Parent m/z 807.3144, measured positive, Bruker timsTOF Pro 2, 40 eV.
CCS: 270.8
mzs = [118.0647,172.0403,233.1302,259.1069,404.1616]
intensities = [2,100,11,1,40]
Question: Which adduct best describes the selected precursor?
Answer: [2M+H]+
Question: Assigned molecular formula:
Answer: C23H21N3O4
Question: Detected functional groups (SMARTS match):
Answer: amide, lactam, benzene ring, pyridine, morpholine
Question: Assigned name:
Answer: 4-{3-[(5-oxomorpholin-3-yl)methyl]-2,3-dihydro-1H-indole-1-carbonyl}-1,2-dihydroisoquinolin-1-one
Question: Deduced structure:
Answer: O=C1COCC(CC2CN(C(=O)c3c[nH]c(=O)c4ccccc34)c3ccccc32)N1
